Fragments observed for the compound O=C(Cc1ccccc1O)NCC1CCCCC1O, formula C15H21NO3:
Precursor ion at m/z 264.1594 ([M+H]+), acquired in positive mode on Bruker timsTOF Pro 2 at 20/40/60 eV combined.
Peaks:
67.054 11 C5H7+
77.038 31 C6H5+
79.054 17 C6H7+
95.086 45 C7H11+
107.050 100 C7H7O+
112.112 74 C7H14N+
135.045 13 C8H7O2+
246.150 96 C15H20NO2+
